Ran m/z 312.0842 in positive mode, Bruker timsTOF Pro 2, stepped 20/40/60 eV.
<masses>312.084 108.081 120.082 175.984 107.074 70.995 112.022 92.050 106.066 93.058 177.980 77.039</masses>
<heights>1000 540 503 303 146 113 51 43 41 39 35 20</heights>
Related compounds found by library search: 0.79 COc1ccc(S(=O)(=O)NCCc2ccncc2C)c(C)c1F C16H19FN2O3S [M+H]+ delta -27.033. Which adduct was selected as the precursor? [M+H]+. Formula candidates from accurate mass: C12H17Cl2F2N3 (+0.5 ppm), C13H17N3O2S2 (+2.3 ppm), C18H14FNOS (-3.5 ppm), C13H12ClF2N5 (+6.4 ppm), C9H14F5NO5 (-7.4 ppm); 58 CHNOPSFCl formulas within 10 ppm. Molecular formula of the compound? C13H17N3O2S2. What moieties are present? sulfonamide, pyridine, thiazole. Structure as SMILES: Cc1nc(C)c(S(=O)(=O)NCCc2ccncc2C)s1. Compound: 2,4-dimethyl-N-[2-(3-methylpyridin-4-yl)ethyl]-1,3-thiazole-5-sulfonamide.
